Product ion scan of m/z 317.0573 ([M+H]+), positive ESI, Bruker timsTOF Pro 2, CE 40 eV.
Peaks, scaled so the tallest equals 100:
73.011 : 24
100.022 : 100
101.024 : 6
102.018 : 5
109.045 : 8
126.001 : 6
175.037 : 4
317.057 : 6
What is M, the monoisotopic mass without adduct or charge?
316.0493
Molecular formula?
C13H11F3N2O2S
Sum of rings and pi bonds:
8
Detected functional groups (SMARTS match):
amide; benzene ring; thiazole; trifluoromethyl
Enter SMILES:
Cc1ncsc1C(=O)NCc1ccccc1OC(F)(F)F
